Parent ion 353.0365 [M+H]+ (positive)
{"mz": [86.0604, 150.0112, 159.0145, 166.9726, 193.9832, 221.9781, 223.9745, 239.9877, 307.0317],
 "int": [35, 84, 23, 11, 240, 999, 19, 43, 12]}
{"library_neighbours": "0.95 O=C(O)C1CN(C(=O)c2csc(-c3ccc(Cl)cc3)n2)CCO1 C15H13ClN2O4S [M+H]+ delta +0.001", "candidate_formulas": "C14H11ClFN4O2P (0.0 ppm), C15H13ClN2O4S (+2.2 ppm), C10H5FN8O6 (-6.8 ppm); 149 CHNOPSFCl formulas within 10 ppm", "formula": "C15H13ClN2O4S", "fragments": "221.9781 C10H5ClNOS+, 193.9832 C9H5ClNS+, 86.0604 C4H8NO+", "rdbe": "10", "smiles": "c1sc(-c2ccc(Cl)cc2)nc1C(=O)N1CCOCC1C(=O)O", "instrument": "Bruker timsTOF Pro 2", "collision_energy": "40 eV", "ccs": "177.8"}
